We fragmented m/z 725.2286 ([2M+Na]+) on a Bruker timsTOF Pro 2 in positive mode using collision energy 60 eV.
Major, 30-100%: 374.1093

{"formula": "C17H16F3N3O2", "rdbe": "10", "name": "3-(carbamoylamino)-N-[2-(trifluoromethyl)-[1,1'-biphenyl]-4-yl]propanamide", "smiles": "NC(=O)NCCC(=O)Nc1ccc(-c2ccccc2)c(C(F)(F)F)c1"}
